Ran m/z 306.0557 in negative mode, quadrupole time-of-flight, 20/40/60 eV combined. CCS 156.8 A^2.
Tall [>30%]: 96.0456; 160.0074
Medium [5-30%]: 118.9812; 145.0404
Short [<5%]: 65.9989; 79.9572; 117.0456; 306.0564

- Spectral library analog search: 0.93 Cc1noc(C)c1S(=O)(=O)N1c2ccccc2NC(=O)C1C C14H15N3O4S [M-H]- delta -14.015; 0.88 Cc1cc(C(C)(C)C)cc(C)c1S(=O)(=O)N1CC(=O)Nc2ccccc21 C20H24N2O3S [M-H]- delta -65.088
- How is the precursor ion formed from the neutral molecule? [M-H]-
- Molecular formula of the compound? C13H13N3O4S
- Peak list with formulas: 160.0074 C5H6NO3S-; 145.0404 C8H5N2O-; 96.0456 C5H6NO-
- Please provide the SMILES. Cc1noc(C)c1S(=O)(=O)N1CC(=O)Nc2ccccc21
